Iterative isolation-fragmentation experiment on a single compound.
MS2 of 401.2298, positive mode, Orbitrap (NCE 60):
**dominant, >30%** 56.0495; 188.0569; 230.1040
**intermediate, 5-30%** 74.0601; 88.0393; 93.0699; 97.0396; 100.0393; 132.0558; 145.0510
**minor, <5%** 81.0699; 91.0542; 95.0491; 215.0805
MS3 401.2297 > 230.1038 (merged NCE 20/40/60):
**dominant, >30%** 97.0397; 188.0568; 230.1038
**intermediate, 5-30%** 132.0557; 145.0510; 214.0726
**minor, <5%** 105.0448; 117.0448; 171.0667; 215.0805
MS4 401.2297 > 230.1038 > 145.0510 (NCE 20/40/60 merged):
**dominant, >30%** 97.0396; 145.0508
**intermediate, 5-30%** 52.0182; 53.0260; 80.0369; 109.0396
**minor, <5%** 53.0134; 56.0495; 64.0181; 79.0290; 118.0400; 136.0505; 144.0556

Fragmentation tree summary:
C20H29N6O3+ -(C9H17NO2)-> C11H12N5O+ -(C4H7NO)-> C7H5N4+
Adduct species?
[M+H]+
Chemical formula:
C20H28N6O3
Can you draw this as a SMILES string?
c1ccnc(-n2nc(C(C)C)cc2NC(=O)N2CCOC3(CCOCC3)CC2)n1
